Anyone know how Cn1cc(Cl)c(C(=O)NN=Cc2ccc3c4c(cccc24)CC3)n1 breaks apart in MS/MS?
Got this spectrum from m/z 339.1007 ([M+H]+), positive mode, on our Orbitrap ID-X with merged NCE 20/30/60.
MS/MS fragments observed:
339.1008 926 C18H16ClN4O+
192.1258 21
185.0226 68 C6H6ClN4O+
181.0760 225 C12H9N2+
180.0808 981 C13H10N+
171.0804 135
160.0272 659 C5H7ClN3O+
153.0697 370 C12H9+
152.0618 179 C12H8+
150.0912 48
143.0005 999 C5H4ClN2O+
